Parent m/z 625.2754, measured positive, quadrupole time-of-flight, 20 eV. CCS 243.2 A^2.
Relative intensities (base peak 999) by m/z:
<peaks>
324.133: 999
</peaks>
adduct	[2M+Na]+
formula	C16H19N3O3
fragments	324.133 C16H19N3NaO3+
